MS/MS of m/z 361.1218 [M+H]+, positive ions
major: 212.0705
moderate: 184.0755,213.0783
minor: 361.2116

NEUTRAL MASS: 360.1144
CANDIDATE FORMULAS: C18H20N2O4S (+0.4 ppm), C17H22ClFO5 (+1.5 ppm), C12H26Cl2N4O2S (-2.3 ppm), C12H23Cl2FN4O3 (+3.9 ppm), C11H17FN8O3S (+4.7 ppm); 55 CHNOPSFCl formulas within 5 ppm
FORMULA: C18H20N2O4S
FRAGMENTS: 213.0783 C13H11NO2+, 212.0705 C13H10NO2+, 184.0755 C12H10NO+
SMILES: C1CCCCN1S(=O)(=O)Nc1cc2oc3ccccc3c2cc1OC
INSTRUMENT: Orbitrap ID-X
COLLISION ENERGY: NCE 20%
